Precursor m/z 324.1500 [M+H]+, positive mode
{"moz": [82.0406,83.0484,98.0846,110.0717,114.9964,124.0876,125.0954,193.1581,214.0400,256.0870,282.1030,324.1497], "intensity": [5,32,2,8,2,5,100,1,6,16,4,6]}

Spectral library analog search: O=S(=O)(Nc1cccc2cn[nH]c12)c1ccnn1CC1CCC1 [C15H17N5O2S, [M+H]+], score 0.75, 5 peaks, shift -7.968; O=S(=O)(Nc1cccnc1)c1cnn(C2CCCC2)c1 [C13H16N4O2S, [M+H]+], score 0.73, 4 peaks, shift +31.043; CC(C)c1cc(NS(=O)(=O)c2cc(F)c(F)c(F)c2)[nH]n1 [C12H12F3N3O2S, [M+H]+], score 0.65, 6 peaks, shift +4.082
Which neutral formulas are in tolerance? C14H21N5O2S (+3.5 ppm), C21H22ClN (-4.2 ppm), C11H19F2N5O4 (+6.8 ppm); 36 CHNOPSFCl formulas within 10 ppm
State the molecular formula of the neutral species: C14H21N5O2S
Any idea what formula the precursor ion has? C14H22N5O2S+
Predicted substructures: sulfonamide; pyrazole
Structure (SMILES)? CC(C)n1cc(NS(=O)(=O)c2ccnn2CC2CCC2)cn1
Annotated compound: 1-(cyclobutylmethyl)-N-[1-(propan-2-yl)-1H-pyrazol-4-yl]-1H-pyrazole-5-sulfonamide
Instrument: Bruker timsTOF Pro 2
Collision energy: 20/40/60 eV combined
Collision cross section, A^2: 175.1
